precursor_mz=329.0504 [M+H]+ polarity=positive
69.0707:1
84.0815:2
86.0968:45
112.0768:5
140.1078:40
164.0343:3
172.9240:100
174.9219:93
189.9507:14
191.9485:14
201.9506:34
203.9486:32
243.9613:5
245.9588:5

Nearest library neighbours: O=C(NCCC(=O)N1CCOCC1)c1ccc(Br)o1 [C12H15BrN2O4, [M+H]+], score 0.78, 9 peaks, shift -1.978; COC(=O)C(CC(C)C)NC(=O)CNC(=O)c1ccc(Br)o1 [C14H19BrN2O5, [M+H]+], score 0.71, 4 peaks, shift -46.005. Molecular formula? C13H17BrN2O3. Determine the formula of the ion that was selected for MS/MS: C13H18BrN2O3+. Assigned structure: O=C(NCCC(=O)N1CCCCC1)c1ccc(Br)o1. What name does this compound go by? 5-bromo-N-[3-oxo-3-(piperidin-1-yl)propyl]furan-2-carboxamide. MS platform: Bruker timsTOF Pro 2. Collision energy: 40 eV. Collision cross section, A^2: 169.3.
